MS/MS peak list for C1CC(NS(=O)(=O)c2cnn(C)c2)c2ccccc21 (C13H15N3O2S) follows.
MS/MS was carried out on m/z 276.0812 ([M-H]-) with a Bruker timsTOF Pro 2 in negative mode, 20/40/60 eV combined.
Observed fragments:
276.082 100 C13H14N3O2S-
160.019 44 C4H6N3O2S-
81.046 39 C4H5N2-
77.965 27 NO2S-
145.007 26 C4H5N2O2S-
63.962 3 O2S-
130.065 3 C9H8N-
